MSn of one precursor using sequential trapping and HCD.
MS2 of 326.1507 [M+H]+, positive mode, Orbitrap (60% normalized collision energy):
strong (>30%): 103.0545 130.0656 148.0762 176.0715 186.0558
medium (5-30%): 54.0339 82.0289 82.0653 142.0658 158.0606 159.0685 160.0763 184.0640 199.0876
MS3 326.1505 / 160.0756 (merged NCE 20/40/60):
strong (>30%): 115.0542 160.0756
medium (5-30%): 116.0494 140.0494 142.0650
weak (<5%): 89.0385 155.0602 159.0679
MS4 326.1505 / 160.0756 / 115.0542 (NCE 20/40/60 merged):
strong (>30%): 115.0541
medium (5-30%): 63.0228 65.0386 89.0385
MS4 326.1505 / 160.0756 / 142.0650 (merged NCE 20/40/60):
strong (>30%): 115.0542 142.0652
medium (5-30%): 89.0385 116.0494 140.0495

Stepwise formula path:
C18H20N3O3+, minus C8H10N2O2 gives C10H10NO+, minus CH3NO gives C9H7+
C18H20N3O3+, minus C8H10N2O2 gives C10H10NO+, minus H2O gives C10H8N+
1. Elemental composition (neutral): C18H19N3O3
2. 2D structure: CCc1nocc1CN(C)C(=O)c1ccc2c(C)cc(=O)[nH]c2c1
